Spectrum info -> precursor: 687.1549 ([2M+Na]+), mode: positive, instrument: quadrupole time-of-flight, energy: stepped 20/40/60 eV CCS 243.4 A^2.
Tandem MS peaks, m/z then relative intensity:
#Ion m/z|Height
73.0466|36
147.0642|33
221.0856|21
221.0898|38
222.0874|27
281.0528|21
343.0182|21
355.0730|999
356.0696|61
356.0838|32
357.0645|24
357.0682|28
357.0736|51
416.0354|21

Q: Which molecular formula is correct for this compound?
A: C16H16N2O4S
Q: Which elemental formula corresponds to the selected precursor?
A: C32H32N4NaO8S2+
Q: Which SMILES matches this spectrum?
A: NS(=O)(=O)c1ccc(C(=O)NC2CCOc3ccccc32)cc1
Q: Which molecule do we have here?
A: N-(3,4-dihydro-2H-1-benzopyran-4-yl)-4-sulfamoylbenzamide
